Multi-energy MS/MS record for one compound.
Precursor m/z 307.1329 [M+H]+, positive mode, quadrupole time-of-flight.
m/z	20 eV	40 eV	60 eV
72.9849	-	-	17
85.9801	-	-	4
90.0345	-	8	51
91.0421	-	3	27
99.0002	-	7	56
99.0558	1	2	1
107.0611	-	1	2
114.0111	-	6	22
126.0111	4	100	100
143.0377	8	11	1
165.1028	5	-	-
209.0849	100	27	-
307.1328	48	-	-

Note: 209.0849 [C11H14ClN2+] is the top peak at low CE, replaced by 126.0111 [C6H5ClN+] once the energy is high.
Q: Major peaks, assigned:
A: 209.0849 C11H14ClN2+; 143.0377 C6H8ClN2+; 126.0111 C6H5ClN+; 114.0111 C5H5ClN+; 91.0421 C6H5N+; 90.0345 C6H4N+
Q: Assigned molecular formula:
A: C15H19ClN4O
Q: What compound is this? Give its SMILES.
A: Cn1cc(OC2CCCC2NCc2ccncc2Cl)cn1
